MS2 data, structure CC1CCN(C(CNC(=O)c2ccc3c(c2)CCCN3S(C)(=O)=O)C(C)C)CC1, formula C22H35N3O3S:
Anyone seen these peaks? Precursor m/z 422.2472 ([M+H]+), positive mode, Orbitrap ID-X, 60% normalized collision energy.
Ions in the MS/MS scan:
{244.1574 -> 6 C15H20N2O+, 243.1497 -> 5 C15H19N2O+, 238.0535 -> 100 C11H12NO3S+, 187.1358 -> 5 C13H17N+, 176.0946 -> 13 C10H12N2O+, 175.0869 -> 5 C10H11N2O+, 159.0679 -> 43 C10H9NO+, 158.0601 -> 5 C10H8NO+, 132.0808 -> 13 C9H10N+, 131.0730 -> 43 C9H9N+, 112.1121 -> 5 C7H14N+, 69.0698 -> 8 C5H9+}
